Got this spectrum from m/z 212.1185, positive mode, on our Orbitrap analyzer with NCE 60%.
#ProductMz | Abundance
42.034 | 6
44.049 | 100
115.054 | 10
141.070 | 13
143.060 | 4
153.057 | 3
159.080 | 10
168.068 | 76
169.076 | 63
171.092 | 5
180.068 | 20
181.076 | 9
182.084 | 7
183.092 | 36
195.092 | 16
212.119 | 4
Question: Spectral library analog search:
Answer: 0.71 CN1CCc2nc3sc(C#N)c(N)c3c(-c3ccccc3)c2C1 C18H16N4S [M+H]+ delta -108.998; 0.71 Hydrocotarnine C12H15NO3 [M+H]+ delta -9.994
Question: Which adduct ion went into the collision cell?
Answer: [M+H]+
Question: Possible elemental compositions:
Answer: C13H13N3 (+1.3 ppm), C10H14FN3O (-4.1 ppm), C5H17N5O2S (+4.4 ppm)
Question: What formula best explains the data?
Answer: C13H13N3
Question: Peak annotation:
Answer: 195.092 C13H11N2+; 183.092 C12H11N2+; 182.084 C12H10N2+; 181.076 C12H9N2+; 180.068 C12H8N2+; 169.076 C11H9N2+; 168.068 C11H8N2+; 44.049 C2H6N+
Question: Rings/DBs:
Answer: 9
Question: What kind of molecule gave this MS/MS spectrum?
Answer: Benzazepines
Question: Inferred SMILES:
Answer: c12cc3c(cc1nccn2)C1CNCC3C1
Question: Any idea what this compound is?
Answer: Varenicline
